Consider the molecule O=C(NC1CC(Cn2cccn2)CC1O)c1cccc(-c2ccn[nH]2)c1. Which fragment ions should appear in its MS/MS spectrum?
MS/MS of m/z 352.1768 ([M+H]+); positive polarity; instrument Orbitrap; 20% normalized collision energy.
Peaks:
171.0554;100 (C10H7N2O+),
147.0917;97 (C9H11N2+),
334.1664;96 (C19H20N5O+),
69.0446;44 (C3H5N2+),
352.1768;24 (C19H22N5O2+),
284.1397;18 (C16H18N3O2+),
79.0542;13 (C6H7+),
266.1290;10 (C16H16N3O+),
165.1023;10 (C9H13N2O+),
188.0820;8 (C10H10N3O+),
164.1182;5 (C9H14N3+),
96.0808;3 (C6H10N+)
